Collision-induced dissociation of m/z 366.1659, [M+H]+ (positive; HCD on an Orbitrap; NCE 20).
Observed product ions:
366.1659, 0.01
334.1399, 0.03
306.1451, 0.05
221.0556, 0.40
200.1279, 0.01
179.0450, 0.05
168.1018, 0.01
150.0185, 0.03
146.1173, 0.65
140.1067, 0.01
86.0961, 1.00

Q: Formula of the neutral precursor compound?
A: C17H23N3O6
Q: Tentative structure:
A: COC(=O)C(CC(C)C)NC(=O)CCNC(=O)c1ccc([N+](=O)[O-])cc1
